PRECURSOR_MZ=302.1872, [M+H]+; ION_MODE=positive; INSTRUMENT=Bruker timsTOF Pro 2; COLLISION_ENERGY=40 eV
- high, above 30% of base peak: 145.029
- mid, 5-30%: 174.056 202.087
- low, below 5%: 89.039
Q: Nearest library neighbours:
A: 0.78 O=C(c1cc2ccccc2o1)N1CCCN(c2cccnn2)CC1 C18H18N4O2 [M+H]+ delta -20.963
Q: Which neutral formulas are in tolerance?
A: C17H23N3O2 (+3.0 ppm), C11H25F2N3O4 (-4.6 ppm), C14H27ClF3N (+5.0 ppm), C12H24ClN7 (+5.8 ppm), C12H23F4N3O (+7.3 ppm); 16 CHNOPSFCl formulas within 10 ppm
Q: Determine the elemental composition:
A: C17H23N3O2
Q: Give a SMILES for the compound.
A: CN1CCN(CCCNC(=O)c2cc3ccccc3o2)CC1
